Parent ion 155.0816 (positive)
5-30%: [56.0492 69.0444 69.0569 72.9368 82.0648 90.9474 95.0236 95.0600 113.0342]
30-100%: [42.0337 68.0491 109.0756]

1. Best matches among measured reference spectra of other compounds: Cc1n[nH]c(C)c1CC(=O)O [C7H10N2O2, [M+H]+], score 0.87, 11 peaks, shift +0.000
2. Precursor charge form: [M+H]+
3. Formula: C7H10N2O2
4. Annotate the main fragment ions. 109.0756 C6H9N2+; 95.0600 C5H7N2+; 95.0236 C4H3N2O+
5. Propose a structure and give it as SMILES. Cc1nn(C)cc1CC(=O)O
6. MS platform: Orbitrap ID-X
7. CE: 60% (normalized)
